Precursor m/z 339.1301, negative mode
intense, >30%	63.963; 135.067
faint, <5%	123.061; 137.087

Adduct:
[M-H]-
Which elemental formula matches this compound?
C15H21FN4O2S
Precursor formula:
C15H20FN4O2S-
Major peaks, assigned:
135.067 C6H7N4-; 63.963 O2S-
Neutral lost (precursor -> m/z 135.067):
C9H13FO2S
Calc. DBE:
7
Present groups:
sulfonamide, benzene ring, aryl fluoride
Structural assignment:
Cc1ccc(CS(=O)(=O)NCc2nnc(C(C)C)n2C)cc1F
Instrument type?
Bruker timsTOF Pro 2
CE:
60 eV
CCS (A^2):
182.7
